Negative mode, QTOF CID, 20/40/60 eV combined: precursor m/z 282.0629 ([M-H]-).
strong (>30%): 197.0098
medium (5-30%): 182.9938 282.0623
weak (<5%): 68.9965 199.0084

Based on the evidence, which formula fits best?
C10H13ClF3N3O
Seeing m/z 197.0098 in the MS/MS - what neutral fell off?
C4H7NO
Putative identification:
2-[4-chloro-5-methyl-3-(trifluoromethyl)-1H-pyrazol-1-yl]-N-propylacetamide
SMILES:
FC(F)(F)c1nn(CC(=O)NCCC)c(C)c1Cl
